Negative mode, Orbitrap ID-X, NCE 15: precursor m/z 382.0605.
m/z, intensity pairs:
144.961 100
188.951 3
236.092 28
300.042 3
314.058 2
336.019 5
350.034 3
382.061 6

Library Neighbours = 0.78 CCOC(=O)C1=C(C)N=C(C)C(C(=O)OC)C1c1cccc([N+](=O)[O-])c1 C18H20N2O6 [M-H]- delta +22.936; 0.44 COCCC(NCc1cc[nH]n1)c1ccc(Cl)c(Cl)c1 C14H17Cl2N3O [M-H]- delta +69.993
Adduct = [M-H]-
Neutral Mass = 383.0691
Candidate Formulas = C10H16ClFN7O4P (+1.0 ppm), C14H17ClF3N3O2S (-1.1 ppm), C18H19Cl2NO4 (-3.5 ppm), C16H11FN7O2P (-4.7 ppm), C20H15ClFN3S (+4.8 ppm); 79 CHNOPSFCl formulas within 5 ppm
Formula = C18H19Cl2NO4
Fragments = 350.034 C17H14Cl2NO3-; 336.019 C16H12Cl2NO3-; 300.042 C16H11ClNO3-; 236.092 C12H14NO4-; 144.961 C6H3Cl2-
Rdbe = 9
Class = Hydropyridines
Name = felodipine
Smiles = CCOC(=O)C1=C(C)NC(C)=C(C(=O)OC)C1c1cccc(Cl)c1Cl
